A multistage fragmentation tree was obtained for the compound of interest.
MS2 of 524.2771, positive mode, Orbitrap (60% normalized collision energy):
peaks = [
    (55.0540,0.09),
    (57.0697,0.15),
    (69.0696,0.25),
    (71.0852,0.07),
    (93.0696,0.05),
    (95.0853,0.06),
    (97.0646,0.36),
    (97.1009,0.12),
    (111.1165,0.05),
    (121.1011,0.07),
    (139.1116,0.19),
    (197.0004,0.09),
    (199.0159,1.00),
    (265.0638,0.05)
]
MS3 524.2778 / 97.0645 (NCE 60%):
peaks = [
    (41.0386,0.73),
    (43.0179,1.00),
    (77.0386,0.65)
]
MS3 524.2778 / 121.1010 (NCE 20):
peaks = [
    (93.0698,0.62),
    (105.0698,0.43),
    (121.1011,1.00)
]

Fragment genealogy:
C28H43ClNO6+, minus C22H34ClNO5 gives C6H9O+
C28H43ClNO6+, minus C19H30ClNO6 gives C9H13+
Selected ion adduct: [M+NH4]+
What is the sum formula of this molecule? C28H39ClO6
Suggested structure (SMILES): CC(=CCc1c(O)c(Cl)c(C)c(C=O)c1O)C(CC1(C)C(C)CCC(=O)C1C)OC(=O)CC(C)C
Identify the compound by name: Cylindrol A4
